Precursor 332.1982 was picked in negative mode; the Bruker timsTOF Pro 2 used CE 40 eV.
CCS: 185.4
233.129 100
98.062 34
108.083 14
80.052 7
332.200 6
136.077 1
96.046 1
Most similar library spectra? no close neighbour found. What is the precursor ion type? [M-H]-. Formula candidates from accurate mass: C18H27N3O3 (+0.7 ppm), C16H32NO4P (-4.3 ppm), C18H30ClF2N (+6.0 ppm); 16 CHNOPSFCl formulas within 10 ppm. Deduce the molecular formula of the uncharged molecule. C18H27N3O3. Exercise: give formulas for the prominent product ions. 233.129 C13H17N2O2-; 108.083 C7H10N-; 98.062 C5H8NO-; 80.052 C5H6N-. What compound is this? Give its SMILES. CC(C)c1[nH]ccc1C(=O)N1CCCC(O)(C(=O)N2CCCC2)C1.
